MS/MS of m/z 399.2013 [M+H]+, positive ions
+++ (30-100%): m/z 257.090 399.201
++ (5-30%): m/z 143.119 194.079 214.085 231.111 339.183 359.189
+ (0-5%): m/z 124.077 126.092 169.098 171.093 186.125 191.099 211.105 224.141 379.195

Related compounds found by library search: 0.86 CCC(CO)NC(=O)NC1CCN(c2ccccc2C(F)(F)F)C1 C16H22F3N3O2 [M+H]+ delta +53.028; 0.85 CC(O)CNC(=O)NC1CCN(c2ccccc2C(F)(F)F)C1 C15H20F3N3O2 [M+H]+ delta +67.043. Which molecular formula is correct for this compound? C19H25F3N4O2. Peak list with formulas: 257.090 C12H12F3N2O+, 231.111 C11H14F3N2+, 143.119 C7H15N2O+. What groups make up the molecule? amide, aniline nitrogen, urea, benzene ring, piperidine, pyrrolidine, trifluoromethyl. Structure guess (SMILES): CC(=O)N1CCC(NC(=O)NC2CCN(c3ccccc3C(F)(F)F)C2)CC1. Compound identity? 1-(1-acetylpiperidin-4-yl)-3-{1-[2-(trifluoromethyl)phenyl]pyrrolidin-3-yl}urea. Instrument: Bruker timsTOF Pro 2. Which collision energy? 20 eV. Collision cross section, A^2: 192.4.
